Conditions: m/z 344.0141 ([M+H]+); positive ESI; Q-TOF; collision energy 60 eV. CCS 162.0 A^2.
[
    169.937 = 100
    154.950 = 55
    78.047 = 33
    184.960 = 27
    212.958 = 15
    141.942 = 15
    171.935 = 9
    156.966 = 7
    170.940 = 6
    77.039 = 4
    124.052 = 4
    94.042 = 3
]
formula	C13H14BrNO5
precursor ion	C13H15BrNO5+
fragments	184.960 C7H6BrO+, 169.937 C6H3BrO+, 154.950 C6H4Br+, 141.942 C5H3Br+, 78.047 C6H6+
smiles	C1C(C(=O)O)OCCN1C(=O)c1cc(OC)ccc1Br
